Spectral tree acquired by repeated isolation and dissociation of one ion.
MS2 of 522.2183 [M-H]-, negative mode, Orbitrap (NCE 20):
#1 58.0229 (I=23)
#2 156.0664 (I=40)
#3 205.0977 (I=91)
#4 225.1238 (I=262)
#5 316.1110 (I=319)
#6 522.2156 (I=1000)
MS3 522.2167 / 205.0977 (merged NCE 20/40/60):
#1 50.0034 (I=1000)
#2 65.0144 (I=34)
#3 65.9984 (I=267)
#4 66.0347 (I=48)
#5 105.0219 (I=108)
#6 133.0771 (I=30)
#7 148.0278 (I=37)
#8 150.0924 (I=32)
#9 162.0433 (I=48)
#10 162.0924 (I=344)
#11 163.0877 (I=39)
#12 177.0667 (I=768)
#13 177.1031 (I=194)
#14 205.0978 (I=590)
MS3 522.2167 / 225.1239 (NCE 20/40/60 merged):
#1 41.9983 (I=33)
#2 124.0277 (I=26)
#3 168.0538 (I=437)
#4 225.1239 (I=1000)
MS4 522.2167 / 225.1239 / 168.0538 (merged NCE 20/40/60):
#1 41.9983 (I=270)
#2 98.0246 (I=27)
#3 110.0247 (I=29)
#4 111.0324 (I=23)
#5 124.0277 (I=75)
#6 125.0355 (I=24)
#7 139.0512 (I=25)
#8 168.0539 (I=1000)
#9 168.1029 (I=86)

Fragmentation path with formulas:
C27H32N5O4S-, minus C16H19N3O2S gives C11H13N2O2-
C27H32N5O4S-, minus C16H15N3OS gives C11H17N2O3-, minus C4H9 gives C7H8N2O3-
{"formula": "C27H33N5O4S", "class": "Organic acids and derivatives > Carboxylic acids and derivatives > Amino acids, peptides, and analogues", "smiles": "Cc1ncsc1-c1ccc(CNC(=O)C2CC(O)CN2C(=O)C(NC(=O)C2(C#N)CC2)C(C)(C)C)cc1"}
